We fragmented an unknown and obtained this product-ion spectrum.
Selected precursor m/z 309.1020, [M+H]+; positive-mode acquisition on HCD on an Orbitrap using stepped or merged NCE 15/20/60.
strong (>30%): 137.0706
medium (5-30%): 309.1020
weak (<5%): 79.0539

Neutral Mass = 308.0943
Precursor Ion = C13H17N4O3S+
Fragments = 137.0706 C7H9N2O+
Formula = C13H16N4O3S
Rdbe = 8
Groups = carboxylic acid; amide; pyrazole; thiazole
Smiles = Cc1nn(C)c(C)c1C(=O)NCCc1nc(C(=O)O)cs1
